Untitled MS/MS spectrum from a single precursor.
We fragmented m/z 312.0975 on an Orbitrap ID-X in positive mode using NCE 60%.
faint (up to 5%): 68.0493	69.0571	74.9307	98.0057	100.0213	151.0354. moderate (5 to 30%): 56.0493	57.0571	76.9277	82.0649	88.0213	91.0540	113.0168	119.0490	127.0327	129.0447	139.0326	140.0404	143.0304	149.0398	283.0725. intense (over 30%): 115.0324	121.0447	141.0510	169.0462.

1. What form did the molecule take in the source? [M+H]+
2. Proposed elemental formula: C14H15F2N3OS
3. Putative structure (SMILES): NCCc1c[nH]c(=S)n1C1COc2c(F)cc(F)cc2C1
4. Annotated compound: Etamicastat
